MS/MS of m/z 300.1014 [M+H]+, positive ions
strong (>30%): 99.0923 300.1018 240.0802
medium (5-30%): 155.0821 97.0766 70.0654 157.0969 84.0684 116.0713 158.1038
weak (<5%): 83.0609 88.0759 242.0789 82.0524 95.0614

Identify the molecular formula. C12H17N3O4S
Annotation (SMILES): COC(=O)CN1CCN(S(=O)(=O)c2cccnc2)CC1
Instrument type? Bruker timsTOF Pro 2
Energy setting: 20/40/60 eV combined
CCS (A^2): 166.8
